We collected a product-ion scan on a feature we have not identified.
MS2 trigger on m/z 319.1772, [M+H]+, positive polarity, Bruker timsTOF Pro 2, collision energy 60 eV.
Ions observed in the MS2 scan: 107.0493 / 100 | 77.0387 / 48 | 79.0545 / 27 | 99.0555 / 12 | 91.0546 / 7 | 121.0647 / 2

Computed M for [M+H]+: 319.1772 - 1.0073 = 318.1699
Of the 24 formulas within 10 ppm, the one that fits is C16H22N4O3 (+2.3 ppm, RDBE 8).
With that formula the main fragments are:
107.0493 C7H7O+, loss of C9H16N4O2
99.0555 C4H7N2O+, loss of C12H16N2O2
91.0546 C7H7+, loss of C9H16N4O3; benzyl/tropylium
79.0545 C6H7+, loss of C10H16N4O3
77.0387 C6H5+, loss of C10H18N4O3; phenyl
Which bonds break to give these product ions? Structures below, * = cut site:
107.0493 *Cc1ccccc1O*
99.0555 *Cc1nc(C)no1
91.0546 *Cc1ccccc1*
79.0545 *c1ccccc1*
Record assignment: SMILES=n1oc(CCNC(=O)NCc2ccccc2OC(C)C)nc1C; formula=C16H22N4O3
